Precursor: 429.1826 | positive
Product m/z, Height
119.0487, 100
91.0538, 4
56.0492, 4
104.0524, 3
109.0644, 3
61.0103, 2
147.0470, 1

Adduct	[M+H]+
Candidate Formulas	C24H29O5P (+0.1 ppm), C16H23ClF2N10 (-2.5 ppm), C10H28Cl2F2N10O2 (+2.7 ppm), C23H28N2O4S (-3.9 ppm), C26H24N2O4 (+4.0 ppm); 81 CHNOPSFCl formulas within 5 ppm
Formula	C23H28N2O4S
Diagnostic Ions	91.0538 = benzyl/tropylium
Smiles	COC(=O)C(CCSC)NC(=O)C(Cc1ccccc1)NC(=O)c1ccc(C)cc1
Instrument	Orbitrap ID-X
Collision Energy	NCE 60%
